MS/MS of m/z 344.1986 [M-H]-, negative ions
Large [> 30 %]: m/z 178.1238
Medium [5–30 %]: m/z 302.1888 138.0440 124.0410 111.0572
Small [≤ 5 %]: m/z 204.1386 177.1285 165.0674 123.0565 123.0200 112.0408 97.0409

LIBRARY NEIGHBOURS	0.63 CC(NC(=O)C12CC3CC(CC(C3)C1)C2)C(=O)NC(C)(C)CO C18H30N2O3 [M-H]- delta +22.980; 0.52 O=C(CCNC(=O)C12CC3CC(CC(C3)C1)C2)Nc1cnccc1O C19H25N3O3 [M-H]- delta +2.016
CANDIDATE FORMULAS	C19H27N3O3 (+1.8 ppm), C16H31ClF3NO (+3.6 ppm), C15H23N9O (+9.6 ppm); 27 CHNOPSFCl formulas within 10 ppm
FORMULA	C19H27N3O3
SMILES	Cc1noc(C)c1NC(=O)CCNC(=O)C12CC3CC(CC(C3)C1)C2
NAME	3-[(adamantan-1-yl)formamido]-N-(3,5-dimethyl-1,2-oxazol-4-yl)propanamide
INSTRUMENT	Bruker timsTOF Pro 2
COLLISION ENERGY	40 eV
CCS	188.6
